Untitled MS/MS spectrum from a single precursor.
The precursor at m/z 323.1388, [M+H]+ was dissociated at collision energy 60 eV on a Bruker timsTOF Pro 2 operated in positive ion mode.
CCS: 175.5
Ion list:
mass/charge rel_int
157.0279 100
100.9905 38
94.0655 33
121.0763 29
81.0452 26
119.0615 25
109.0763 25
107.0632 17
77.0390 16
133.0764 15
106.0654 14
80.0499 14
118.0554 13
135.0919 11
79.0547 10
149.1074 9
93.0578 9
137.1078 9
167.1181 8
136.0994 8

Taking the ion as [M+H]+, the neutral mass is 323.1388 - 1.0073 = 322.1315 Da.
Mass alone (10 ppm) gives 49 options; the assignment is C14H19ClN6O, error +2.0 ppm, RDBE 8.
My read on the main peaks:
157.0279 C5H6ClN4+, loss of C9H14N2O
121.0763 C7H9N2+, loss of C7H11ClN4O
109.0763 C6H9N2+, loss of C8H11ClN4O
94.0655 C6H8N+, loss of C8H12ClN5O
81.0452 C4H5N2+, loss of C10H15ClN4O
Formula C14H19ClN6O - structure CCn1cc(C2OCCC2CNc2ncnc(N)c2Cl)cn1.
